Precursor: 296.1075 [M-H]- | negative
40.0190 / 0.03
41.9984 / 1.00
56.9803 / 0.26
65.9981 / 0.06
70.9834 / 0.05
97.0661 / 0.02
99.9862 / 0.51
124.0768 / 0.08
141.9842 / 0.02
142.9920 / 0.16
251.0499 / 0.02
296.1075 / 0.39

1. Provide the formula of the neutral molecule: C13H19N3O3S
2. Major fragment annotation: 142.9920 C4H3N2O2S-, 124.0768 C7H10NO-, 99.9862 C3H2NOS-, 70.9834 C2HNS-, 41.9984 CNO-
3. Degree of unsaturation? 6
4. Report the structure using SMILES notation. CCNC(=O)CC1CCCCN1C(=O)c1csc(=O)[nH]1
5. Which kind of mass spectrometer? Orbitrap ID-X, MSn scans merged into one pseudo-MS2
6. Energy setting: NCE 20/40/45/60 merged
